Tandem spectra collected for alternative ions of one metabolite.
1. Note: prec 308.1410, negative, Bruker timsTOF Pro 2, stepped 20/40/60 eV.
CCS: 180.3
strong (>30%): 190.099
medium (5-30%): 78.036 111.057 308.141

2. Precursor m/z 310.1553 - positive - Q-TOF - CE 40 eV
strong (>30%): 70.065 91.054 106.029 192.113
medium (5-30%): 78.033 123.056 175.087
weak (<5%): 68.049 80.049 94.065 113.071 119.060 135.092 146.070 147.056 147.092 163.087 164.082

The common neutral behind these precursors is 309.1483 from 308.1410 as [M-H]-; 309.1480 from 310.1553 as [M+H]+.
Proposed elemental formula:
C18H19N3O2
Can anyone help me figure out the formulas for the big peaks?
from the [M-H]- precursor, 190.099 C10H12N3O-; 111.057 C5H7N2O-; 78.036 C5H4N-
Tentative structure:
O=C(NC1CCN(C(=O)Cc2ccccc2)C1)c1ccncc1
What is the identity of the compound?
N-[1-(2-phenylacetyl)pyrrolidin-3-yl]pyridine-4-carboxamide
